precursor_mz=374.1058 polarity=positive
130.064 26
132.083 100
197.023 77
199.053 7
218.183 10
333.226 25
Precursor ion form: [M+H]+. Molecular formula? C19H19NO5S. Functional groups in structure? carboxylic acid, amide, sulfone, benzene ring. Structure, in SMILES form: O=S(C)(=O)Cc1cccc(C(=O)N2Cc3ccccc3CC2C(=O)O)c1. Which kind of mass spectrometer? Bruker timsTOF Pro 2. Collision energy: 20 eV. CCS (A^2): 193.7.
